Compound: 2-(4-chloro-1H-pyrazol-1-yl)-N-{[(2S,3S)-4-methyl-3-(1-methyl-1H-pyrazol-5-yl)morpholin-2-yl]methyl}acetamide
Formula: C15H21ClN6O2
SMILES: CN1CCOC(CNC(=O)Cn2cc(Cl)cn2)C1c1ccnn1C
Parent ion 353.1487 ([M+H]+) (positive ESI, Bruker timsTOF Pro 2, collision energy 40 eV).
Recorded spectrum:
intense at m/z 112.076 [C6H10NO+], 115.006 [C4H4ClN2+], 125.071 [C6H9N2O+], 137.071 [C7H9N2O+].
moderate at m/z 86.061 [C4H8NO+], 109.077 [C6H9N2+], 155.082 [C7H11N2O2+], 296.091 [C12H15ClN5O2+].
Ion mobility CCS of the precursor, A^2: 178.7
